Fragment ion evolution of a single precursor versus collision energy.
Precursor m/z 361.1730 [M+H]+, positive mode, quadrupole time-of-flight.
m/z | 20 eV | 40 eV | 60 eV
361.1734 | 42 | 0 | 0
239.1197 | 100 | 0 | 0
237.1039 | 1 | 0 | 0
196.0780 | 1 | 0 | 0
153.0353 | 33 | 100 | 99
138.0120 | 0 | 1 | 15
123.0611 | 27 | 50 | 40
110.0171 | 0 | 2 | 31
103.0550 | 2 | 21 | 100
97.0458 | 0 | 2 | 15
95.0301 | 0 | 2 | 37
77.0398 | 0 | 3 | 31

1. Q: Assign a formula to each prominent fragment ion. 239.1197 C12H16FN2O2+; 153.0353 C8H6FO2+; 138.0120 C7H3FO2+
2. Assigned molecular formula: C20H22F2N2O2
3. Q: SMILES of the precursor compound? COc1ccc(F)cc1C(=O)N1CCN(C(C)c2cccc(F)c2)CC1
